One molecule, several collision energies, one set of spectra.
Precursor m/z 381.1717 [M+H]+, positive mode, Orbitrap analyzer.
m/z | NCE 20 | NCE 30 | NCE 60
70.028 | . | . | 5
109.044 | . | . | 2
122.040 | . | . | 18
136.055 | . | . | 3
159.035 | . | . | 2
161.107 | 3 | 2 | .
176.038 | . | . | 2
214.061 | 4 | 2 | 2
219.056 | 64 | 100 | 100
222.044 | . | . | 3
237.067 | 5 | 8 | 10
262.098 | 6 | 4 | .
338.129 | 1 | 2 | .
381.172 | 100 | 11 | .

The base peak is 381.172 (C21H22FN4O2+) when the collision energy is low and 219.056 (C11H8FN2O2+) when it is high.
{"fragments": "219.056 C11H8FN2O2+", "formula": "C21H21FN4O2", "smiles": "COc1cn(-c2ccc(F)cc2)nc1C(=O)N1CCN(c2ccccc2)CC1"}
